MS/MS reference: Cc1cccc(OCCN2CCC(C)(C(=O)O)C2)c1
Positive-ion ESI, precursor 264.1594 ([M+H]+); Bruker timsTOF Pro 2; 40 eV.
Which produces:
110.0969  100 (C7H12N+) / 96.0812  73 (C6H10N+) / 156.1023  55 (C8H14NO2+) / 84.0807  32 (C5H10N+) / 91.0545  27 (C7H7+) / 218.1548  19 (C14H20NO+) / 95.0736  18 (C6H9N+) / 135.0807  17 (C9H11O+) / 107.0860  9 (C8H11+) / 82.0652  8 (C5H8N+) / 68.0493  7 (C4H6N+) / 81.0697  7 (C6H9+) / 101.0478  6 (C4H7NO2+) / 94.0658  6 (C6H8N+) / 108.0810  6 (C7H10N+) / 83.0729  6 (C5H9N+)
